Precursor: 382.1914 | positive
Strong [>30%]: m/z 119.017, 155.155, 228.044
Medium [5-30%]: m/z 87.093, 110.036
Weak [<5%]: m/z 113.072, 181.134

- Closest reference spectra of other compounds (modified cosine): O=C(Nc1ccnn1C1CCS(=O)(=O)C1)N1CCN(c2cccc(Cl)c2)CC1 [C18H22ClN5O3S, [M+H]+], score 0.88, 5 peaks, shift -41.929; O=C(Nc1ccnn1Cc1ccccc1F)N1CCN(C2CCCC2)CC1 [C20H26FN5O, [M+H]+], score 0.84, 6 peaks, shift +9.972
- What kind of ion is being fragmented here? [M+H]+
- Formula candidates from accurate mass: C17H27N5O3S (+1.7 ppm), C22H24FN3O2 (-3.0 ppm), C17H24FN5O4 (+7.6 ppm), C17H32FNO3S2 (+8.8 ppm); 61 CHNOPSFCl formulas within 10 ppm
- From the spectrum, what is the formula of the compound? C17H27N5O3S
- Peak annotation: 181.134 C10H17N2O+; 155.155 C9H19N2+; 119.017 C4H7O2S+; 110.036 C4H4N3O+; 87.093 C4H11N2+
- What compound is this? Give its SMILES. O=C(Nc1ccnn1C1CCS(=O)(=O)C1)N1CCN(C2CCCC2)CC1
- Which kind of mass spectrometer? Bruker timsTOF Pro 2
- CE: 40 eV
- CCS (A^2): 184.0
